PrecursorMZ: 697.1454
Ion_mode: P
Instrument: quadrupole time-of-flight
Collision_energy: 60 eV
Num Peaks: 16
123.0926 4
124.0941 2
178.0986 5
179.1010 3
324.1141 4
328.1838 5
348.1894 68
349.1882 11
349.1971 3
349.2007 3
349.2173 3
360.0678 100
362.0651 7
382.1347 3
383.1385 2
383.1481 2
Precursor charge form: [2M+Na]+
Formula: C16H16FNO4S
Structure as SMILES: O=C(NCC1CCS(=O)(=O)C1)c1ccc(-c2ccc(F)cc2)o1
Assigned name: N-[(1,1-dioxo-1lambda6-thiolan-3-yl)methyl]-5-(4-fluorophenyl)furan-2-carboxamide
